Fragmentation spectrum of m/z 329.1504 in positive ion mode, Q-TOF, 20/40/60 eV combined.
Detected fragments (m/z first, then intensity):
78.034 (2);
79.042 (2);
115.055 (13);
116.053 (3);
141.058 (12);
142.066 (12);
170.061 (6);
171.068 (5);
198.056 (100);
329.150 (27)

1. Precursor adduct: [M+H]+
2. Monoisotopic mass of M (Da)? 328.1423
3. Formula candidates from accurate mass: C13H23F3N2O2S (-0.3 ppm), C18H20N2O4 (+2.5 ppm), C14H26ClFO5 (-6.6 ppm), C18H21ClN4 (-7.2 ppm), C11H25FN4O2S2 (+8.6 ppm); 51 CHNOPSFCl formulas within 10 ppm
4. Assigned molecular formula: C18H20N2O4
5. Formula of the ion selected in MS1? C18H21N2O4+
6. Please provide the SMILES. COCC1CN(C(=O)c2ccc(Oc3cccnc3)cc2)CCO1
